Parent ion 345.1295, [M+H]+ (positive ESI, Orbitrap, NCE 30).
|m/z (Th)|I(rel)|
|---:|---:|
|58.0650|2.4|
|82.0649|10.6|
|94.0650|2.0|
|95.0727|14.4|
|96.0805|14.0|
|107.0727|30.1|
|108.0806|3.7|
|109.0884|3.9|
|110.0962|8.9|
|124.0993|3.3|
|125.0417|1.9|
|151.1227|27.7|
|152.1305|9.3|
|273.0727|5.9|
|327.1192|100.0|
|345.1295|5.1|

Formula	C15H24N2O3S2
Smiles	CCc1ccc(S(=O)(=O)N2CCN(CC(O)C3CC3)CC2)s1
